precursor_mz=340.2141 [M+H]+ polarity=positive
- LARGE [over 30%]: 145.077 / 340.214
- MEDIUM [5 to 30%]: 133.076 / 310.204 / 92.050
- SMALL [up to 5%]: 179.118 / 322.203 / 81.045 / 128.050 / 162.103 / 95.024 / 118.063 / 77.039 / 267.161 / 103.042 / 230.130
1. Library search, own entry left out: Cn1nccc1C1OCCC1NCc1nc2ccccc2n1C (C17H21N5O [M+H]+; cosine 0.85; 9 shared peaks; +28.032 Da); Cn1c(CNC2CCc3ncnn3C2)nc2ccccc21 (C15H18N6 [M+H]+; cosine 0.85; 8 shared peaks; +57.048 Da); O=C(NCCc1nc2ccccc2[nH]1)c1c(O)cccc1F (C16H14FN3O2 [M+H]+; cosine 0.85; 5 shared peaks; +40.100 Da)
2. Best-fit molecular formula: C19H25N5O
3. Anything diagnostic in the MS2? 77.039 = phenyl
4. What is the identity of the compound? (2S,3S)-N-[(1-methyl-1H-1,3-benzodiazol-2-yl)methyl]-2-[1-(propan-2-yl)-1H-pyrazol-5-yl]oxolan-3-amine
5. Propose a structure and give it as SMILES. CC(C)n1nccc1C1OCCC1NCc1nc2ccccc2n1C
6. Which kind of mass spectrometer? Bruker timsTOF Pro 2
7. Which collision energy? 20/40/60 eV combined
8. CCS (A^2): 176.6
